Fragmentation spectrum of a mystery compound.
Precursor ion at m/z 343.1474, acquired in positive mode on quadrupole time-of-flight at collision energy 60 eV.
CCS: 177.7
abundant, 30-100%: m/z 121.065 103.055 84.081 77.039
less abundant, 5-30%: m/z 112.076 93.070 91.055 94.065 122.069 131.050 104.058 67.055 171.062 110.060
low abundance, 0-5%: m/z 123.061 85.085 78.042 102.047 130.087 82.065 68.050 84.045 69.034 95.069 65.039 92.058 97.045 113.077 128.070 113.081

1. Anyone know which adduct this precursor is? [M+H]+
2. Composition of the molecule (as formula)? C16H20F2N2O4
3. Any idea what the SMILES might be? CC(NC(=O)N1CCC(C(=O)O)CC1)c1cccc(OC(F)F)c1
